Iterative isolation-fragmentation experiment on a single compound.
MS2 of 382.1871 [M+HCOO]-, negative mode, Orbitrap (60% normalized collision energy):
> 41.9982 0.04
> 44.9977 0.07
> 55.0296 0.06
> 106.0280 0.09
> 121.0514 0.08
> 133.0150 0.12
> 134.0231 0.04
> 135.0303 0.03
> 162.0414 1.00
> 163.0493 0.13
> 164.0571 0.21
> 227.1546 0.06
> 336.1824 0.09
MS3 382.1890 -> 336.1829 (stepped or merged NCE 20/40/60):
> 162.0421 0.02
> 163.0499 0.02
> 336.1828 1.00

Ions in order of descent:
C20H24N5O3- -(CH2O2)-> C19H22N5O-
Formula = C19H23N5O
Name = 6-({[1-(2,4-dimethylphenyl)cyclopentyl]methyl}amino)-1H,4H,7H-pyrazolo[3,4-d]pyrimidin-4-one
Smiles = Cc1ccc(C2(CNc3nc4[nH]ncc4c(=O)[nH]3)CCCC2)c(C)c1
